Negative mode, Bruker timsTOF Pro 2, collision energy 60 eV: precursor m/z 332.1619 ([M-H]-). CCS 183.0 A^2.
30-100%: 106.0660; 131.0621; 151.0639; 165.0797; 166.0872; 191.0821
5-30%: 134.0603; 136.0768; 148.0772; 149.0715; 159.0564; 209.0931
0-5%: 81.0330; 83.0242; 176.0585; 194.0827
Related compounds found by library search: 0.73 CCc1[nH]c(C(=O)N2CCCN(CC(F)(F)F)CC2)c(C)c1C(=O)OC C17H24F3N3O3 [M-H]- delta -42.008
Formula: C17H23N3O4
Substructure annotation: ester; amide; lactam; methoxy; pyrrolidine
Tentative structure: CCc1[nH]c(C(=O)N2C3CCC2CC(=O)NC3)c(C)c1C(=O)OC
